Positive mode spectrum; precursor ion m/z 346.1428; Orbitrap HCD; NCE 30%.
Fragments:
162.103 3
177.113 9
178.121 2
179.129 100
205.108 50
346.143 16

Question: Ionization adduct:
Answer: [M+H]+
Question: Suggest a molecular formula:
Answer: C17H20ClN5O
Question: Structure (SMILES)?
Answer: Cc1ccc(NC(=O)NCc2ccnc(N3CCCC3)n2)c(Cl)c1
